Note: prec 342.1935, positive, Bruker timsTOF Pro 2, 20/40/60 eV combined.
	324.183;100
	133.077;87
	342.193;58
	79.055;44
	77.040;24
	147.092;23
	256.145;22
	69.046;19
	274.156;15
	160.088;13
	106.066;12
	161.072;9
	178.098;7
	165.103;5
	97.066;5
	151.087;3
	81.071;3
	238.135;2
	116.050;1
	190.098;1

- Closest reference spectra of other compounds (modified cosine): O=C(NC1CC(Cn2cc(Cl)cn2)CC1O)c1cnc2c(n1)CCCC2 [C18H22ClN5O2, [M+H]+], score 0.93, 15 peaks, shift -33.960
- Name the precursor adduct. [M+H]+
- Molecular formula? C18H23N5O2
- Annotate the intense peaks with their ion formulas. 324.183 C18H22N5O+; 274.156 C15H20N3O2+; 256.145 C15H18N3O+; 147.092 C9H11N2+; 133.077 C8H9N2+; 79.055 C6H7+; 77.040 C6H5+; 69.046 C3H5N2+
- Elucidated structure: O=C(NC1CC(Cn2cccn2)CC1O)c1cnc2c(n1)CCCC2
